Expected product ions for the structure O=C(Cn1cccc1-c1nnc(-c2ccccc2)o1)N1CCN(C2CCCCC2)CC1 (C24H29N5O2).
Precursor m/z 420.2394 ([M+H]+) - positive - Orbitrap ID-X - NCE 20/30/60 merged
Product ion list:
(104.049,0.120) | (131.060,0.567) (C8H7N2+) | (133.076,0.094) (C8H9N2+) | (224.082,0.600) (C13H10N3O+) | (252.077,1.000) (C14H10N3O2+)
(265.120,0.154) | (308.162,0.231)
